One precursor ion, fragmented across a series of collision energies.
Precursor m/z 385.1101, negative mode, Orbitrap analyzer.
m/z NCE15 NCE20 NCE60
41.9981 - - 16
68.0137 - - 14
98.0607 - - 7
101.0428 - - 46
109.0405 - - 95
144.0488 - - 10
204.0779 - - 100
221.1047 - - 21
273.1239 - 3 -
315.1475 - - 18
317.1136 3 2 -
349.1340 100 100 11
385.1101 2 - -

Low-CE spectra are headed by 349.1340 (C16H21N4O3S-); high-CE spectra are headed by 204.0779 (C10H10N3O2-).
{"adduct": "[M+Cl]-", "fragments": "349.1340 C16H21N4O3S-; 315.1475 C16H19N4O3-; 221.1047 C10H13N4O2-; 204.0779 C10H10N3O2-; 41.9981 CNO-", "formula": "C16H22N4O3S", "smiles": "Cc1nc(C(=O)N2CCC(NC(=O)C3CCCSC3)C2)cc(=O)[nH]1"}
